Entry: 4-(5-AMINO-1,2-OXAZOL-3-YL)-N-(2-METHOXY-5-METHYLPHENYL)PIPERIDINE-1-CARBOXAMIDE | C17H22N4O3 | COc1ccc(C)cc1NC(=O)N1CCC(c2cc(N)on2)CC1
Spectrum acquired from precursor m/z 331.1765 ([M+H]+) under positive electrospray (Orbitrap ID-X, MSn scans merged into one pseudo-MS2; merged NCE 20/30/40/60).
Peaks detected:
#m/z (Th)	height
194.0924	67
151.0866	100
123.0916	9
95.0729	7
94.0650	8
67.0541	6
56.0494	8
55.0542	7
